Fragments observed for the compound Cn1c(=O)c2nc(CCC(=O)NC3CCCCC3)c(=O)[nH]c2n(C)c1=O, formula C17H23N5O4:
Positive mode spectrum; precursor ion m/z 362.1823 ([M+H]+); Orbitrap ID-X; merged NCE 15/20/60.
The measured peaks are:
55.0542	41
81.0446	96
83.0854	23
100.1118	77
108.0556	61
122.0712	25
136.0506	49
150.0661	119
164.0454	497
168.0404	20
178.0612	41
207.0877	42
221.0670	325
222.0750	22
235.0826	370
262.0935	111
263.0775	999
362.1822	371
